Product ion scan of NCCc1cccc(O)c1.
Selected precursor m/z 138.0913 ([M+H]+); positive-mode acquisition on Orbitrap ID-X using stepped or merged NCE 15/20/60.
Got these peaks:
51.0229 (29), 53.0385 (28), 65.0385 (21, C5H5+), 77.0384 (153, C6H5+), 91.0541 (156, C7H7+), 93.0697 (62, C7H9+), 95.0490 (344, C6H7O+), 103.0541 (151, C8H7+), 121.0647 (999, C8H9O+), 138.0914 (94, C8H12NO+)
